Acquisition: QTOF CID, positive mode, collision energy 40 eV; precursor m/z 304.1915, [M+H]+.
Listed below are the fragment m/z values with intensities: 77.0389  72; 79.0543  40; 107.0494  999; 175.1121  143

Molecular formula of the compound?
C18H25NO3
Which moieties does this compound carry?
carboxylic acid; tertiary amine; benzene ring; piperidine
Canonical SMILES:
O=C(O)C1CCCCN1Cc1cccc(OC2CCCC2)c1
